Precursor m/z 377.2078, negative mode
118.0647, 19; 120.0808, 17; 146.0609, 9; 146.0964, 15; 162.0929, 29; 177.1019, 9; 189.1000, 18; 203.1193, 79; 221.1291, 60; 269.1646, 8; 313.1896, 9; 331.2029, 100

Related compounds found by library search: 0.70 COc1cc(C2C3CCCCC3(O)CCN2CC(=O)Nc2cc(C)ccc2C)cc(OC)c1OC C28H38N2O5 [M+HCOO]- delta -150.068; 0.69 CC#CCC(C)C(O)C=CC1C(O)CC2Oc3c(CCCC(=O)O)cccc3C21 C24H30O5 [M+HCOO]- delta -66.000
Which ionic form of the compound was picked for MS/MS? [M+HCOO]-
From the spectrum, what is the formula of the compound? C19H28N2O3
Can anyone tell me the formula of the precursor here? C20H29N2O5-
Does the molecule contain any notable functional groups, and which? amide; alcohol; tertiary amine; benzene ring; morpholine
Canonical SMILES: Cc1ccccc1CNC(=O)CN1CCOCC1C1CCCC1O
Instrument: Bruker timsTOF Pro 2
CE: 40 eV
CCS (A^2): 188.9
